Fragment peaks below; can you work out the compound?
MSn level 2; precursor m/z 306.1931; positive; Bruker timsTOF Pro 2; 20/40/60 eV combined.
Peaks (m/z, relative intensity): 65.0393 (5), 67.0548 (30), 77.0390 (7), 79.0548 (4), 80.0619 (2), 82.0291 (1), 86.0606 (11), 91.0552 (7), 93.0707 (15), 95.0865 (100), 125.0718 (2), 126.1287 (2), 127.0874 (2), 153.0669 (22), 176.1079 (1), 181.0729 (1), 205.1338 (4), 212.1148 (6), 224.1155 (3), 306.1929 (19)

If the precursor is [M+H]+, then M = 306.1931 - 1.0073 = 305.1858 Da.
At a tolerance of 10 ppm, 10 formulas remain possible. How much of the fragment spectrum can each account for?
C12H24FN5O3 -1.6 ppm, 95%
C15H23N5O2 +2.1 ppm, 100%
C13H28N3O3P -3.3 ppm, 91%
C10H24ClN9 +4.9 ppm, 92%
C10H21F2N9 -9.7 ppm, 85%
Looks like C15H23N5O2 is the answer: fragments fit, +2.1 ppm, RDBE 7.
Assigned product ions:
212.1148 C8H14N5O2+, loss of C7H10
95.0865 C7H11+, loss of C8H13N5O2
93.0707 C7H9+, loss of C8H15N5O2
91.0552 C7H7+, loss of C8H17N5O2
86.0606 C4H8NO+, loss of C11H16N4O
77.0390 C6H5+, loss of C9H19N5O2
67.0548 C5H7+, loss of C10H17N5O2
Substructures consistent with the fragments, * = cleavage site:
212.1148 *N(C)C(=O)c1cn(CC(=O)N(C)C)nn1
95.0865 *C(C1CC1)C1CC1
93.0707 *C(C1CC1)C1CC1
86.0606 *CC(=O)N(C)C
The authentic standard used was N-(dicyclopropylmethyl)-1-[(dimethylcarbamoyl)methyl]-N-methyl-1H-1,2,3-triazole-4-carboxamide, C15H23N5O2, SMILES CN(C)C(=O)Cn1cc(C(=O)N(C)C(C2CC2)C2CC2)nn1.
